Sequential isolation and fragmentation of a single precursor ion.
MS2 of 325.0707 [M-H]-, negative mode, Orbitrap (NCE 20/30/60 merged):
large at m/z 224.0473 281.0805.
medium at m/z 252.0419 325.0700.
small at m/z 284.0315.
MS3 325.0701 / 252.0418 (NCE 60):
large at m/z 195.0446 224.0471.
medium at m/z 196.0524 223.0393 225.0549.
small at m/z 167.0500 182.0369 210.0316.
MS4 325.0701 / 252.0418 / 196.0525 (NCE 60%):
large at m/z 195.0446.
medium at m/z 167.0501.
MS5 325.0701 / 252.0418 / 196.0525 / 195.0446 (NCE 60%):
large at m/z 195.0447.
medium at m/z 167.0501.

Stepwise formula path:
C18H13O6-, minus C3H5O2 gives C15H8O4-, minus C2O2 gives C13H8O2-, minus H gives C13H7O2-
{"formula": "C18H14O6", "smiles": "CCCc1c(C(=O)O)cc2c(c1O)C(=O)c1c(O)cccc1C2=O"}
